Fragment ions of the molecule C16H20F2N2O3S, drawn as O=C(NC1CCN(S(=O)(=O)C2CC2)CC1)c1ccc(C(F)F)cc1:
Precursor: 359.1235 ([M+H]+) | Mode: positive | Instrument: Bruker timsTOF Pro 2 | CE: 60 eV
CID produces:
127.0357 = 100 C7H5F2+
155.0306 = 30 C8H5F2O+
101.0196 = 5
107.0296 = 4 C7H4F+
82.0654 = 3 C5H8N+
84.0806 = 2 C5H10N+
CCS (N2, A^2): 181.3
